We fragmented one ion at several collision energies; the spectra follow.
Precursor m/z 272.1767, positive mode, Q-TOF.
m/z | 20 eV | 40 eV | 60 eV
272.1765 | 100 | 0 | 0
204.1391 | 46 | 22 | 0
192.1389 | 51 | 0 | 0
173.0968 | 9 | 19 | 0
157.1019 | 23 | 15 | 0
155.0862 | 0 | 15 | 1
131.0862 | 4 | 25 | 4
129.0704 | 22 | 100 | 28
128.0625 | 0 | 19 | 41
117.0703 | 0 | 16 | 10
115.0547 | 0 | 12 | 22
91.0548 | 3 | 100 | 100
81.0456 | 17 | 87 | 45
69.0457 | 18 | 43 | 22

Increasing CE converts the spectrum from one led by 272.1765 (C16H22N3O+) to one led by 91.0548 (C7H7+).
ADDUCT	[M+H]+
FRAGMENTS	204.1391 C13H18NO+, 192.1389 C12H18NO+, 173.0968 C12H13O+, 157.1019 C12H13+, 155.0862 C12H11+, 131.0862 C10H11+, 129.0704 C10H9+, 128.0625 C10H8+
FORMULA	C16H21N3O
SMILES	c1ccc(C2(CNCc3ncc[nH]3)CCOCC2)cc1
